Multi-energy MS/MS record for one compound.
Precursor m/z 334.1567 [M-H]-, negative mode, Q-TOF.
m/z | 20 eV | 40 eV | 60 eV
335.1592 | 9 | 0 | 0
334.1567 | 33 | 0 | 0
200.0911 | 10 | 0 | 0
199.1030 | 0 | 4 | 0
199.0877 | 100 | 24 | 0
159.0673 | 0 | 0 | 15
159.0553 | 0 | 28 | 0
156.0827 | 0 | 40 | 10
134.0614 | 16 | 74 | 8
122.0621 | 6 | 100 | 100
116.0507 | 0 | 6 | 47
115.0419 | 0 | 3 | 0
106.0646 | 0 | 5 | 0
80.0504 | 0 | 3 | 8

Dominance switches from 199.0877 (C12H11N2O-) to 122.0621 (C7H8NO-) across the collision energy range.
FRAGMENTS: 199.0877 C12H11N2O-; 159.0673 C10H9NO-; 159.0553 C9H7N2O-; 156.0827 C11H10N-; 134.0614 C8H8NO-; 122.0621 C7H8NO-; 116.0507 C8H6N-
FORMULA: C20H21N3O2
SMILES: C=CCn1cc(C(=O)NCc2c(C)cc(C)[nH]c2=O)c2ccccc21
